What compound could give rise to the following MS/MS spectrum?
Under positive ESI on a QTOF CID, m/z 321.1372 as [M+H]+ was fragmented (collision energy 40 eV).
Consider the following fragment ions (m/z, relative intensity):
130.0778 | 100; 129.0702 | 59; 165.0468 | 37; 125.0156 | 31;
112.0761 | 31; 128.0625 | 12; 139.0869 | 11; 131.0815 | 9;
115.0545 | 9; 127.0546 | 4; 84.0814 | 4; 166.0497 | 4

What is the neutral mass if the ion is [M+H]+? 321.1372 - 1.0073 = 320.1299 Da.
How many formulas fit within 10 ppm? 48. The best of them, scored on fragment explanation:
C17H21ClN2O2 +2.4 ppm, 97%
C16H21N2O3P +2.9 ppm, 97%
C9H18FN8O2P +7.8 ppm, 97%
Peak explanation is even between C17H21ClN2O2 and C16H21N2O3P. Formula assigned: C17H21ClN2O2 (+2.4 ppm, RDBE 8).
My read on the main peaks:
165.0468 C10H10Cl+, loss of C7H12N2O2
139.0869 C7H11N2O+, loss of C10H11ClO
130.0778 C10H10+, loss of C7H12ClN2O2
129.0702 C10H9+, loss of C7H13ClN2O2
128.0625 C10H8+, loss of C7H14ClN2O2
125.0156 C7H6Cl+, loss of C10H16N2O2; chlorobenzyl
112.0761 C6H10NO+, loss of C11H12ClNO
Candidate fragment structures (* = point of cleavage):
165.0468 *C1CC(c2cccc(Cl)c2)C1
130.0778 *c1cccc(C2CC(*)C2)c1
129.0702 *c1cccc(C2CC(*)C2)c1
128.0625 *c1cccc(C2CC(*)C2)c1
We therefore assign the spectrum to CN1CCC(C)(C(=O)NC2CC(c3cccc(Cl)c3)C2)C1=O, a compound of formula C17H21ClN2O2.
Stereochemical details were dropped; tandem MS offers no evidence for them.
